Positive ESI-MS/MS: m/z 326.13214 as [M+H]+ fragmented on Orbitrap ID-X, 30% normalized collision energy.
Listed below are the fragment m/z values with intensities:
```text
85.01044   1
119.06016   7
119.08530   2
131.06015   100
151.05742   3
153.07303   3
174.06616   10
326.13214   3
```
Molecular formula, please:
C18H19N3OS
Connectivity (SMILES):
O=C(NCc1cnn2ccccc12)C1(c2cccs2)CCCC1
